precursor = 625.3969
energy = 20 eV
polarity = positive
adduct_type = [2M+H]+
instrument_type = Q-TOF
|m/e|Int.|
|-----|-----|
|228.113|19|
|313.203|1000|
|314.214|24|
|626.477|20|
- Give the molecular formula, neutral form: C18H24N4O
- Annotated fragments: 313.203 C18H25N4O+
- Structure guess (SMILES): CN1CCN(C(=O)c2cc(Cc3ccccc3)n[nH]2)C(C)(C)C1
